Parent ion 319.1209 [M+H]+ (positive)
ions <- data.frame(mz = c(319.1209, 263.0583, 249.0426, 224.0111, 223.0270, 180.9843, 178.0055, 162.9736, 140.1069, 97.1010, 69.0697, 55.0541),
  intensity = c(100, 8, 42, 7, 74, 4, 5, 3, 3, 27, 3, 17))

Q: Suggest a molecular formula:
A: C17H19ClN2O2
Q: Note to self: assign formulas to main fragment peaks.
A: 263.0583 C13H12ClN2O2+; 249.0426 C12H10ClN2O2+; 223.0270 C10H8ClN2O2+; 178.0055 C9H5ClNO+; 97.1010 C7H13+; 55.0541 C4H7+
Q: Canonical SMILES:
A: CC1CCCC(C)N1C(=O)c1cc(-c2ccccc2Cl)on1
Q: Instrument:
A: Orbitrap ID-X
Q: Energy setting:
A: NCE 20
